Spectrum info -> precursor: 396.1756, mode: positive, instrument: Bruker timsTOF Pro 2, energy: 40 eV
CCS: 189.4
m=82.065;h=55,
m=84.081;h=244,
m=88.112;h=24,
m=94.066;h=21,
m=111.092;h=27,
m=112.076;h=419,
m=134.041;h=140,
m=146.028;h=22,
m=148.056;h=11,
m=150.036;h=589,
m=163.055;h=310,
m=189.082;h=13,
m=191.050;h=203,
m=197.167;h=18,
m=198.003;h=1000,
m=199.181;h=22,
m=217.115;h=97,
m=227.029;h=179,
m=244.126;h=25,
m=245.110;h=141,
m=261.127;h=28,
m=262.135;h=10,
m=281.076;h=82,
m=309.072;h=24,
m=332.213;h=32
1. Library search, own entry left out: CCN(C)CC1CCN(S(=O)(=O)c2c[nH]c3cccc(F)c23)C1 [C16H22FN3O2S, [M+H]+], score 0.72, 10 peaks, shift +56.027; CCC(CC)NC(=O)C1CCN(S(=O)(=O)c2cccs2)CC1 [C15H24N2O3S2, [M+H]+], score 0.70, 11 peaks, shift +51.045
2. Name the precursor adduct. [M+H]+
3. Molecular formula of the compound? C19H26FN3O3S
4. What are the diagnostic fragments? 84.081 = tetrahydropyridinium (piperidine type)
5. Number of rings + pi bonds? 8
6. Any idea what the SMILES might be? CC(C)C(C)NC(=O)C1CCN(S(=O)(=O)c2c[nH]c3cccc(F)c23)CC1
